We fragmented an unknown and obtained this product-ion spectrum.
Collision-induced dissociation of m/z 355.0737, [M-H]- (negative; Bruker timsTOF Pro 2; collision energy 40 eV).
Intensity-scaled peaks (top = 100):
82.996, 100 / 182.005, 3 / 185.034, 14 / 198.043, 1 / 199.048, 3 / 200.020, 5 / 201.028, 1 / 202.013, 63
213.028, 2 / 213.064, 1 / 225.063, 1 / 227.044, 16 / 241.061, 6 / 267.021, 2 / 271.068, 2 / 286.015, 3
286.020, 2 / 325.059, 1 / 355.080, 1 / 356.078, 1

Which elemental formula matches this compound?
C16H15F3N2O2S
Moieties:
amide; aniline nitrogen; benzene ring; morpholine; thiophene; trifluoromethyl
What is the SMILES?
O=C(Nc1cc(C(F)(F)F)ccc1N1CCOCC1)c1cccs1
